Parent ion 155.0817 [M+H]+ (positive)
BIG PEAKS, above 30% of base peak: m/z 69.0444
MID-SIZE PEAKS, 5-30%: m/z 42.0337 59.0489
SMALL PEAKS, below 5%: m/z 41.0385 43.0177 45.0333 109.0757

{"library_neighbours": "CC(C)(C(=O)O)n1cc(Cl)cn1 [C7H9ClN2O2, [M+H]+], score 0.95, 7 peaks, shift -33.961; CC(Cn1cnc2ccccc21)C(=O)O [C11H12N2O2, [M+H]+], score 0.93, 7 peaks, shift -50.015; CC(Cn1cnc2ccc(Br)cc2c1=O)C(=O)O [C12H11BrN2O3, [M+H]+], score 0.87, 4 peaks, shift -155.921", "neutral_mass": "154.0742", "formula": "C7H10N2O2", "smiles": "c1ccnn1C(C)(C)C(=O)O", "instrument": "Orbitrap ID-X", "collision_energy": "NCE 60%"}
